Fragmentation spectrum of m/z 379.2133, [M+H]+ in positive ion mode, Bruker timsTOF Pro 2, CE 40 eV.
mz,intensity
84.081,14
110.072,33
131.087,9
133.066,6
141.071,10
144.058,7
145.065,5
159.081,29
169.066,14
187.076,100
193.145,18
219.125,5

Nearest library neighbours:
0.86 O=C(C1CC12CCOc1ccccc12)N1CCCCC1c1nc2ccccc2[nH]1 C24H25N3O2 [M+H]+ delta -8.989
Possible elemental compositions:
C22H26N4O2 (+1.2 ppm), C22H34OS2 (+2.4 ppm), C14H31ClN8S (-5.5 ppm), C11H28F2N6O6 (+5.8 ppm); 52 CHNOPSFCl formulas within 10 ppm
Molecular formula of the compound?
C22H26N4O2
Fragmentation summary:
193.145 C10H17N4+; 187.076 C12H11O2+; 169.066 C12H9O+; 159.081 C11H11O+; 141.071 C11H9+; 131.087 C10H11+; 110.072 C5H8N3+; 84.081 C5H10N+
Characteristic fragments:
84.081 = tetrahydropyridinium (piperidine type)
Give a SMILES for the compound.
CN(c1cccnn1)C1CCN(C(=O)C2CC23CCOc2ccccc23)CC1
